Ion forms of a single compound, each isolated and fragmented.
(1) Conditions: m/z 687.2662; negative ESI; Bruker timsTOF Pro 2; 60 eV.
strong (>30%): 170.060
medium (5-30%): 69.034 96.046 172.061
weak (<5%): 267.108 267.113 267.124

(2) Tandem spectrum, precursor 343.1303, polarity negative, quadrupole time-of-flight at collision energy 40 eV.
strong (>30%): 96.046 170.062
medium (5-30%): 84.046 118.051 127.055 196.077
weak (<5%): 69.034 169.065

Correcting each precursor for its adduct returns 344.1367 from 687.2662 as [2M-H]-, 344.1376 from 343.1303 as [M-H]-.
- MolecularFormula: C18H20N2O5
- Fragment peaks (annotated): from the [M-H]- precursor, 196.077 C13H10NO-; 170.062 C11H8NO-; 127.055 C10H7-; 118.051 C4H8NO3-; 96.046 C5H6NO-
- 2D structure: C(=O)(NCCC(=O)NC(COC)C(=O)O)c1ccc2ccccc2c1
